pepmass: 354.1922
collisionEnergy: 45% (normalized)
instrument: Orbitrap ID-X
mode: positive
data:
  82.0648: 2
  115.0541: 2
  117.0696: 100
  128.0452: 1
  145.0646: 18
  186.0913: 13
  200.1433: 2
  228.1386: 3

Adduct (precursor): [M+H]+. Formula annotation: C19H23N5O2. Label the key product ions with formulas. 186.0913 C12H12NO+, 145.0646 C10H9O+, 117.0696 C9H9+. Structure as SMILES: NC(=O)c1ncn(C2CCN(C(=O)C3(c4ccccc4)CC3)CC2)c1N.
